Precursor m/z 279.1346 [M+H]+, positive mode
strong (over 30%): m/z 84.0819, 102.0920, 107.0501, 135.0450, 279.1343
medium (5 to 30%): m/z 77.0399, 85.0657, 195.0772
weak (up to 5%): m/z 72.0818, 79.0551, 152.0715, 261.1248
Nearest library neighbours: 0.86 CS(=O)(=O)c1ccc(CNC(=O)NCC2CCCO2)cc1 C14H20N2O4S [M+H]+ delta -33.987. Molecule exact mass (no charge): 278.1267. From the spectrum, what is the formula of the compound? C14H18N2O4. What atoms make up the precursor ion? C14H19N2O4+. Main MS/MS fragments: 135.0450 C8H7O2+, 107.0501 C7H7O+, 102.0920 C5H12NO+, 85.0657 C5H9O+, 84.0819 C5H10N+. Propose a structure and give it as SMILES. CC1OCCC1NC(=O)NCc1ccc(C(=O)O)cc1. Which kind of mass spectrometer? Bruker timsTOF Pro 2. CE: 20/40/60 eV combined. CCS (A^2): 165.6.
